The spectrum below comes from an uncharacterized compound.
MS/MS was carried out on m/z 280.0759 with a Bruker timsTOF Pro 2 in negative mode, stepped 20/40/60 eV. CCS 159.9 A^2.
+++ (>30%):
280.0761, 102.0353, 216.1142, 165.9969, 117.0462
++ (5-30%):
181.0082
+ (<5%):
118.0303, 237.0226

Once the [M-H]- adduct is accounted for, M = 280.0759 + 1.0073 = 281.0832 Da.
We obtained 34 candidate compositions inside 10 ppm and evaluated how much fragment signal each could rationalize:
C12H15N3O3S -0.8 ppm, 90%
C12H13ClFN5 -4.2 ppm, 46%
C7H10F3N7O2 -5.8 ppm, 45%
C8H14F2N5O2P -7.6 ppm, 45%
C8H17ClN5O2P +8.3 ppm, 45%
C12H15N3O3S explains m/z 165.9969 as C7H4NO2S-, a fragment for which C12H13ClFN5 has no subformula.
Looks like C12H15N3O3S is the answer: fragments fit, -0.8 ppm, RDBE 7.
Fragment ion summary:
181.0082 C7H5N2O2S-, loss of C5H9NO
165.9969 C7H4NO2S-, loss of C5H10N2O
102.0353 C7H4N-, loss of C5H10N2O3S
Confirmed: CC(C)C(NS(=O)(=O)c1cccc(C#N)c1)C(N)=O (C12H15N3O3S).
